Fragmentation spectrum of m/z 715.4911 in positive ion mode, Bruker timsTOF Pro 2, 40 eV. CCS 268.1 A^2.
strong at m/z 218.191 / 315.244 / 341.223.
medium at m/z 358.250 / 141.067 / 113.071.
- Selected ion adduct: [2M+H]+
- Anyone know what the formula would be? C21H31N3O2
- Functional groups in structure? amide, urea, benzene ring, piperidine, pyrrolidine
- Annotation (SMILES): CC(C)(C)c1ccc(C2CCN(C(=O)C3CCCN3C(N)=O)CC2)cc1
- What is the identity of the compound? (2S)-2-[4-(4-tert-butylphenyl)piperidine-1-carbonyl]pyrrolidine-1-carboxamide
